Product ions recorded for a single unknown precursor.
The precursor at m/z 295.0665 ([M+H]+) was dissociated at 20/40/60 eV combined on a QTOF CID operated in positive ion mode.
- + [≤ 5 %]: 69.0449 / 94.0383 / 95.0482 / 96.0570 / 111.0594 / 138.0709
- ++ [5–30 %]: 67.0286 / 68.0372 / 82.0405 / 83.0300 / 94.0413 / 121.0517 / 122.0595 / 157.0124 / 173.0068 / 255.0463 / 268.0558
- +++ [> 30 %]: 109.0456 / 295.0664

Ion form [M+H]+; neutral M computed as 295.0665 - 1.0073 = 294.0592.
Candidate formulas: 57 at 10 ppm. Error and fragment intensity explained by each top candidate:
C12H11FN4O2S +1.9 ppm, 100%
C9H12F2N4O3S -2.0 ppm, 100%
C10H16FN2O3PS -3.8 ppm, 100%
C9H9F3N4O4 +5.6 ppm, 100%
The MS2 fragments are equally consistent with C12H11FN4O2S and with C9H9F3N4O4; C12H11FN4O2S is the formula (+1.9 ppm, RDBE 9).
Peak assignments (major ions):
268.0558 C11H11FN3O2S+, loss of hydrogen cyanide (CHN)
255.0463 C10H10FN3O2S+, loss of C2H2N
173.0068 C7H6FO2S+, loss of C5H6N4
157.0124 C7H6FOS+, loss of C5H6N4O
109.0456 C7H6F+, loss of C5H6N4O2S; fluorobenzyl
82.0405 C3H4N3+, loss of C9H8FNO2S
68.0372 C3H4N2+, loss of C9H8FN2O2S
67.0286 C3H3N2+, loss of C9H9FN2O2S
Confirmed: Cc1cc(F)cc(S(=O)(=O)Nc2cnn(CC#N)c2)c1 (C12H11FN4O2S).
